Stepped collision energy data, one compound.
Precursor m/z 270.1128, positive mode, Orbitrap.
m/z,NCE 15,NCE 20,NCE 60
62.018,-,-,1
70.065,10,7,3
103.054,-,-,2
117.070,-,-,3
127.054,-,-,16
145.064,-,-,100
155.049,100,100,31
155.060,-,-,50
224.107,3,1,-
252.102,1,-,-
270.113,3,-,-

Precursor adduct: [M+H]+. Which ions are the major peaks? 155.049 C11H7O+; 127.054 C10H7+; 70.065 C4H8N+. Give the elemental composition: C16H15NO3. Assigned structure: O=C(NC1(C(=O)O)CCC1)c1ccc2ccccc2c1.
